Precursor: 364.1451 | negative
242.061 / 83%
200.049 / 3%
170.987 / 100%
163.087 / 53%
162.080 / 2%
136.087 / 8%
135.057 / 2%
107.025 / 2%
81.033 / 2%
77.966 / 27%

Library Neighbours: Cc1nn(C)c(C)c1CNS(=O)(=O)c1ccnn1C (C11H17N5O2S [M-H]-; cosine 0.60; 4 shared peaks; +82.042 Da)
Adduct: [M-H]-
Formula: C16H23N5O3S
Fragments: 242.061 C9H12N3O3S-; 170.987 C5H3N2O3S-; 163.087 C9H11N2O-
Smiles: CC(C)C(NS(=O)(=O)c1c[nH]c(C(=O)N2CCCC2)c1)c1ncc[nH]1
Name: N-[1-(1H-imidazol-2-yl)-2-methylpropyl]-5-(pyrrolidine-1-carbonyl)-1H-pyrrole-3-sulfonamide
Instrument: Bruker timsTOF Pro 2
Collision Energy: 40 eV
Ccs: 185.2
